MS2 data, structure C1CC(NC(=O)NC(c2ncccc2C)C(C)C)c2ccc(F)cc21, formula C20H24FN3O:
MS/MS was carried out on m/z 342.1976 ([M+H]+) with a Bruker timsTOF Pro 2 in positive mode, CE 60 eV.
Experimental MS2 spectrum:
dominant (>30%): 106.066, 107.074, 118.066, 135.061, 148.113
intermediate (5-30%): 92.050, 109.045, 115.055, 120.081, 132.082, 133.045, 133.089
CCS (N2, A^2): 183.3
